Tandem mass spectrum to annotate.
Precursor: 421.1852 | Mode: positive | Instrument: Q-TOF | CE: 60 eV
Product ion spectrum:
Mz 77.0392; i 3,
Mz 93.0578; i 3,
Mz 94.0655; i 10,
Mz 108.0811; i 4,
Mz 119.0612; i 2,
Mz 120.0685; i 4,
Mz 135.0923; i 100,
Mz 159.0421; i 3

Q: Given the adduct [M+H]+, what is the neutral mass? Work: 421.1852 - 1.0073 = 420.1779 Da.
Accurate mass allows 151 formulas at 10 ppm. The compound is C21H23F3N4O2 (+1.5 ppm, 11 rings plus double bonds).
Working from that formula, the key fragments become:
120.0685 C7H8N2+, loss of C14H16F3N2O2
108.0811 C7H10N+, loss of C14H14F3N3O2
94.0655 C6H8N+, loss of C15H16F3N3O2
Which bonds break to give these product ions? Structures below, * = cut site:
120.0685 *C1CCCc2c1cnn2*
All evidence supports C21H23F3N4O2 with the connectivity C1(=O)CC(C(=O)NC2CCCc3c2cnn3C)CN1Cc1cccc(C(F)(F)F)c1.
The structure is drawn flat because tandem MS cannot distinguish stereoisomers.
